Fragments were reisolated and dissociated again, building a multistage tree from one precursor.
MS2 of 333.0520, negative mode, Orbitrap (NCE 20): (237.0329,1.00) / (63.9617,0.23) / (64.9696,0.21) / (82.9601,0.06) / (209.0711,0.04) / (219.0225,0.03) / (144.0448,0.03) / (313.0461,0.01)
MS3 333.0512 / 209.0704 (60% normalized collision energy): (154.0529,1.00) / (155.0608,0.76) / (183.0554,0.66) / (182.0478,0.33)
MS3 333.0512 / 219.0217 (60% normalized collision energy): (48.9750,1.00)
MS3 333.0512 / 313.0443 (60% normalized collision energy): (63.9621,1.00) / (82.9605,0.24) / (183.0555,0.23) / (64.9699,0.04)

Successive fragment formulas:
C13H12F3N2O3S-, minus FH gives C13H11F2N2O3S-
Q: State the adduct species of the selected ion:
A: [M-H]-
Q: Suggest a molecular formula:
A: C13H13F3N2O3S
Q: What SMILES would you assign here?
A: O=S(=O)(CCC(F)(F)F)NCc1cncc(-c2ccco2)c1
